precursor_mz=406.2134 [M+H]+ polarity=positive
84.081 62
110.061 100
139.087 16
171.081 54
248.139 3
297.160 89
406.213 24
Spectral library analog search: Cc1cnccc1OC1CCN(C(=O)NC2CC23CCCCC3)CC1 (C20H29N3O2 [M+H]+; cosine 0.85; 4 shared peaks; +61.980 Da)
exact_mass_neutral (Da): 405.2052
Formula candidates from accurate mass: C24H27N3O3 (+2.2 ppm), C19H33F2N3S2 (-5.6 ppm), C21H31N3O3S (-6.1 ppm), C21H28F5NO (-7.4 ppm); 82 CHNOPSFCl formulas within 10 ppm
What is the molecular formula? C24H27N3O3
Characteristic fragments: 84.081 = tetrahydropyridinium (piperidine type)
Number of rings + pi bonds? 13
Annotation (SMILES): N1(C(=O)NCc2c(OC)ccc3ccccc23)CCC(Oc2ccncc2C)CC1
Which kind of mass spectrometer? Bruker timsTOF Pro 2
CE: 20 eV
CCS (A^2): 189.3
